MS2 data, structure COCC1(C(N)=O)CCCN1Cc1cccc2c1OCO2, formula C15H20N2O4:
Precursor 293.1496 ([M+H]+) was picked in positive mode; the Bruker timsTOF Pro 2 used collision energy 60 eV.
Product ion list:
#m/z, I(rel) (%)
77.039, 100
79.054, 27
105.034, 35
135.045, 73
